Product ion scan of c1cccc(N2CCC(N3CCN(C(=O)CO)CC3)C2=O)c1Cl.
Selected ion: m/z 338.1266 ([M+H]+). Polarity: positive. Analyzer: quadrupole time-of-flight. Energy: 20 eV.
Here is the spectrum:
# Major [over 30%]
171.1137 [C8H15N2O2+], 280.1216 [C14H19ClN3O+], 338.1270 [C16H21ClN3O3+]
# Moderate [5 to 30%]
113.1083 [C6H13N2+], 140.0269 [C7H7ClN+]
# Minor [up to 5%]
237.0794 [C12H14ClN2O+]
Collision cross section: 180.3
